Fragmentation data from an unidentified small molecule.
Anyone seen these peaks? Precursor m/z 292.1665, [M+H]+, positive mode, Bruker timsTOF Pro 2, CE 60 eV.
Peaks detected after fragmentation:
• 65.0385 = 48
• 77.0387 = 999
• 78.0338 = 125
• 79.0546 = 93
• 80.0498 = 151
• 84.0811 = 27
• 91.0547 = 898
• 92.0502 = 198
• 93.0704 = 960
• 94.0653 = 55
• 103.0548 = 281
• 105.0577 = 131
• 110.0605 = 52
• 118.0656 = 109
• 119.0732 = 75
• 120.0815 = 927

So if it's [M+H]+, the molecule itself is 292.1665 - 1.0073 = 291.1592 Da.
Taking C15H21N3O3 from the 15 candidates at 10 ppm (+3.2 ppm error, RDBE 7).
Peak-by-peak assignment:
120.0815 C8H10N+, loss of C7H12N2O3
118.0656 C8H8N+, loss of C7H14N2O3
105.0577 C7H7N+, loss of C8H15N2O3
103.0548 C8H7+, loss of C7H15N3O3
92.0502 C6H6N+, loss of C9H16N2O3
91.0547 C7H7+, loss of C8H15N3O3
80.0498 C5H6N+, loss of C10H16N2O3
78.0338 C5H4N+, loss of C10H18N2O3
77.0387 C6H5+, loss of C9H17N3O3
Fragment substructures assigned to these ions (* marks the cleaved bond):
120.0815 *c1ccc(C(C)C)cn1
118.0656 *c1ccc(C(C)C)cn1
80.0498 *c1ccc(*)nc1
78.0338 *c1ccc(*)nc1
Record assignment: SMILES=O=C(c1ccc(C(C)C)cn1)N1CCCC(O)(C(N)=O)C1; formula=C15H21N3O3
